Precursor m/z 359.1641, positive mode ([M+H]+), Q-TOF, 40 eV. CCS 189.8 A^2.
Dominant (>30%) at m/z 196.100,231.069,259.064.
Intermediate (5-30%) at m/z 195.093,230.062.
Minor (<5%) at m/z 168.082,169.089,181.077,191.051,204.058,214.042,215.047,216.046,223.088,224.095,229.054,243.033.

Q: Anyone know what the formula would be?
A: C19H23ClN4O
Q: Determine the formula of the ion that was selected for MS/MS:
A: C19H24ClN4O+
Q: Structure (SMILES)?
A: Cc1ccc(-n2ncc(C(=O)N3CCC(CN)C3)c2C2CC2)cc1Cl
